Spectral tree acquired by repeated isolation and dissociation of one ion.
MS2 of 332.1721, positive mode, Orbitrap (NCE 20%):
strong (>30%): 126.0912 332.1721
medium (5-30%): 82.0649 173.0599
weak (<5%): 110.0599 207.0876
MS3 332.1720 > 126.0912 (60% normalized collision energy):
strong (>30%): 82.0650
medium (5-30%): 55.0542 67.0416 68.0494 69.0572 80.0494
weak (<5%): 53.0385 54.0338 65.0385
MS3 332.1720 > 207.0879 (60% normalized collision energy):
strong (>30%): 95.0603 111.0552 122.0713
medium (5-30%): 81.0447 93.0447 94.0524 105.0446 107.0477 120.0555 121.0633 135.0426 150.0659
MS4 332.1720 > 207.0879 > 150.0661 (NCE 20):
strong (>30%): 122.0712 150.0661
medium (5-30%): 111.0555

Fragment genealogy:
C16H22N5O3+ -(C9H10N4O2)-> C7H12NO+
C16H22N5O3+ -(C7H11NO)-> C9H11N4O2+ -(C2H3NO)-> C7H8N3O+
ADDUCT	[M+H]+
FORMULA	C16H21N5O3
SMILES	Cn1c(=O)c2cc(NC(=O)CCC3CCNC3)cnc2n(C)c1=O
